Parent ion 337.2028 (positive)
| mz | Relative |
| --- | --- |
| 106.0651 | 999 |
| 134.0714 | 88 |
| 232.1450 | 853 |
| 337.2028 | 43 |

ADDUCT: [M+H]+
FORMULA: C20H24N4O
FRAGMENTS: 232.1450 C13H18N3O+; 134.0714 C7H8N3+; 106.0651 C7H8N+
SMILES: c1ccc2c(c1)nc(NC(=O)C(CC)CC)n2CCc1ccccn1
INSTRUMENT: Orbitrap ID-X
COLLISION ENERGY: NCE 20%
